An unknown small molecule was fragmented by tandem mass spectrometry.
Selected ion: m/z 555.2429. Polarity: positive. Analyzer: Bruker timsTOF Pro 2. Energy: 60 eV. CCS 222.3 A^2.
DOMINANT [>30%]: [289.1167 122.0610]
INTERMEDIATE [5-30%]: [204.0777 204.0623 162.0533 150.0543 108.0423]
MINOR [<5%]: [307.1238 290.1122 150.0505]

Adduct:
[2M+Na]+
Empirical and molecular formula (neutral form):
C13H18N2O4
Structure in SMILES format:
Cc1ccc(C(=O)N2CCOCC2CC(=O)O)n1C
